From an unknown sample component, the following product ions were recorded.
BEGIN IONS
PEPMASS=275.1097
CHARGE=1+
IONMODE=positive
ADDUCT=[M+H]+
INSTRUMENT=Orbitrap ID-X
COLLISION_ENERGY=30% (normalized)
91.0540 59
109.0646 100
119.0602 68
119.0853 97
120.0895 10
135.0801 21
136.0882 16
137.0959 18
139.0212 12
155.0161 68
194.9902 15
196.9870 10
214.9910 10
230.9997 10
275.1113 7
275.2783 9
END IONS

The [M+H]+ assignment implies a neutral mass of 275.1097 - 1.0073 = 274.1024 Da.
Q: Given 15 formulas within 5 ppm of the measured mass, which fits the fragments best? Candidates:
C6H16F2N6O2S +0.3 ppm, 78%
C16H18O2S -1.2 ppm, 76%
C14H12F2N4 -2.1 ppm, 57%
C13H16F2O4 +2.8 ppm, 60%
C9H15FN6OS +4.4 ppm, 76%
Coverage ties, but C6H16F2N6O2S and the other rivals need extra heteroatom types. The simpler C16H18O2S is right (-1.2 ppm; RDBE 8).
Going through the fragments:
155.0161 C7H7O2S+, loss of C9H12
139.0212 C7H7OS+, loss of C9H12O
119.0853 C9H11+, loss of C7H8O2S
91.0540 C7H7+, loss of C9H12O2S
Fragment-to-structure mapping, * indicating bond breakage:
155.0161 *S(=O)(=O)c1ccc(C)cc1
119.0853 *c1c(C)cc(C)cc1C
91.0540 *c1ccc(C)cc1
Is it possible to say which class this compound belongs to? Toluenes
Our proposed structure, Cc1ccc(S(=O)(=O)c2c(C)cc(C)cc2C)cc1, matches the formula C16H18O2S.
